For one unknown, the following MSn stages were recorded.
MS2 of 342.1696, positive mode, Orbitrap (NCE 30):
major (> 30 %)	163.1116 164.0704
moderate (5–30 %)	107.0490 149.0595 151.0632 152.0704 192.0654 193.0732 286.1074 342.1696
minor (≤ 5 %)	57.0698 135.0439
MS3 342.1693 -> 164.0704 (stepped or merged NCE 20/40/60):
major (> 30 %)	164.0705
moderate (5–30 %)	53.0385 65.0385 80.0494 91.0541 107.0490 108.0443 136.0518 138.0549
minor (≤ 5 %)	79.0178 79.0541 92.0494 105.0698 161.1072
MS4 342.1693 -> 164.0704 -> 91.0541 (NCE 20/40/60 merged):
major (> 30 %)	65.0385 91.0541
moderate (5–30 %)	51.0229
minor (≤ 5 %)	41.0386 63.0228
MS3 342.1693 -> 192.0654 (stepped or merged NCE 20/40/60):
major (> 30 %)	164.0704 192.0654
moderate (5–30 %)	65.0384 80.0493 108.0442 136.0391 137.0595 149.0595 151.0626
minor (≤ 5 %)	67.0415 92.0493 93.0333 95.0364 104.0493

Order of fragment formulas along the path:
C20H24NO4+ -(C11H14O2)-> C9H10NO2+ -(C2H3NO2)-> C7H7+
C20H24NO4+ -(C10H14O)-> C10H10NO3+
Adduct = [M+H]+
Formula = C20H23NO4
Smiles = CCC(C)c1ccc(OCC(=O)Nc2ccc3c(c2)OCCO3)cc1
